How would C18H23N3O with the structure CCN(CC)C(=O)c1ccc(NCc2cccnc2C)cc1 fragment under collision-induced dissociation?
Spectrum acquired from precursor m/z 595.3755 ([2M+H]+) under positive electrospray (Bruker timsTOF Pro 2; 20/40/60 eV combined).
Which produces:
298.1918 999
225.1031 488
106.0654 128
120.0441 55
72.0443 29
193.1322 21
